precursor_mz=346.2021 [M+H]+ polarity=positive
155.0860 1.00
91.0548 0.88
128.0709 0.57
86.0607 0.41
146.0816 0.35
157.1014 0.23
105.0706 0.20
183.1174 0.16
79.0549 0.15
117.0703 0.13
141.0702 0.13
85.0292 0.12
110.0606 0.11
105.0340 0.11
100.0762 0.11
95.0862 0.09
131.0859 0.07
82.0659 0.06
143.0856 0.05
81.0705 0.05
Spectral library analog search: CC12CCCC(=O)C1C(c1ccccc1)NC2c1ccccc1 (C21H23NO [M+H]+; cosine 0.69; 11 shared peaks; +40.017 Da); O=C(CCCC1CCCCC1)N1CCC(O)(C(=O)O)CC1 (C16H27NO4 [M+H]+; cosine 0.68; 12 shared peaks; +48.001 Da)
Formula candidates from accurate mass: C17H28FNO5 (-0.9 ppm), C11H29FN5O4P (+2.0 ppm), C20H27NO4 (+2.4 ppm), C10H28FN7O3S (-2.9 ppm), C15H25F2N5O2 (-8.1 ppm); 27 CHNOPSFCl formulas within 10 ppm
Proposed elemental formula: C20H27NO4
Can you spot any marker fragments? 91.0548 = benzyl/tropylium
Structure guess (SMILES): O=C(O)CC1CN(C(=O)CC2CCC(c3ccccc3)CC2)CCO1
Which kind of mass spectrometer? Bruker timsTOF Pro 2
CE: 40 eV
CCS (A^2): 189.3
